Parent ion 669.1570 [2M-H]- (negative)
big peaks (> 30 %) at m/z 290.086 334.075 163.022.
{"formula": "C16H17NO5S", "precursor_ion": "C32H33N2O10S2-", "fragments": "334.075 C16H16NO5S-, 290.086 C15H16NO3S-, 163.022 C9H7OS-", "groups": "carboxylic acid; amide; methoxy; benzene ring; morpholine; thiophene", "smiles": "COc1ccc2cc(C(=O)N3CCOCC3CC(=O)O)sc2c1", "instrument": "Bruker timsTOF Pro 2", "collision_energy": "40 eV", "ccs": "241.3"}
